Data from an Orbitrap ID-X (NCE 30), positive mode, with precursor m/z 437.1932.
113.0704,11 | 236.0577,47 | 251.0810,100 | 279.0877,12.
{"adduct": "[M+H]+", "candidate_formulas": "C22H24N6O4 (0.0 ppm), C12H33N6O7PS (-2.3 ppm), C25H28F4S (+2.6 ppm), C23H20N10 (-3.0 ppm), C19H37Cl2F2O2P (-3.9 ppm); 92 CHNOPSFCl formulas within 5 ppm", "formula": "C22H24N6O4", "fragments": "279.0877 C15H11N4O2+; 236.0577 C12H6N5O+; 113.0704 C5H9N2O+", "smiles": "CCOC(=O)N1CCN(C(=O)c2nnn(-c3ccccc3OC)c2-c2ccccn2)CC1"}
